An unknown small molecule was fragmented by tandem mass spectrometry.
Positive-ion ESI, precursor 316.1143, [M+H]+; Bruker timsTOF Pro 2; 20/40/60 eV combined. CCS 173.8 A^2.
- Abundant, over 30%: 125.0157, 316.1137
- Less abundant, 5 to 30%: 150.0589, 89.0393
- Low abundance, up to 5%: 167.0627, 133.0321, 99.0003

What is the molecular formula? C15H22ClNO2S. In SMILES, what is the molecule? CCC(CNC1CCCS(=O)(=O)C1)c1ccc(Cl)cc1. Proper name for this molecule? 3-{[2-(4-chlorophenyl)butyl]amino}-1lambda6-thiane-1,1-dione.
